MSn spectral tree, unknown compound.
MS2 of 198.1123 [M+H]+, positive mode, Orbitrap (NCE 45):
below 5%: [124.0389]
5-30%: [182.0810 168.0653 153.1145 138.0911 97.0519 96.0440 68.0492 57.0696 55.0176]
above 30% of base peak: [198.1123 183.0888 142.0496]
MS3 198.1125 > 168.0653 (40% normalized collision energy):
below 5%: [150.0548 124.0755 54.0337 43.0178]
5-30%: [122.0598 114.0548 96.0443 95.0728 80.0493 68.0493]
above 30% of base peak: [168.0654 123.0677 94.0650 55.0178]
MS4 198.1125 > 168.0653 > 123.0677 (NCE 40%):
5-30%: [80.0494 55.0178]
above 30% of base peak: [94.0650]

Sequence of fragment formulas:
C10H16NO3+ -(C2H6)-> C8H10NO3+ -(CHO2)-> C7H9NO+
Question: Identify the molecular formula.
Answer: C10H15NO3
Question: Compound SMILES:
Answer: Cc1nc(C(C)(C)C)oc1CC(=O)O
